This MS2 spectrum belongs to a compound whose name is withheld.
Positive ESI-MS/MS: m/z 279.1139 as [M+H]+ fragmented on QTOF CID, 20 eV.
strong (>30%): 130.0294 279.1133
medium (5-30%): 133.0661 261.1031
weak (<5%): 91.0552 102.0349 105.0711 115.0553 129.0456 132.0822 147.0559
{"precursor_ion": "C17H15N2O2+", "fragments": "261.1031 C17H13N2O+, 133.0661 C9H9O+, 130.0294 C8H4NO+", "formula": "C17H14N2O2", "groups": "amide; nitrile; benzene ring", "smiles": "N#Cc1ccc(C(=O)NC2(c3ccccc3)COC2)cc1"}
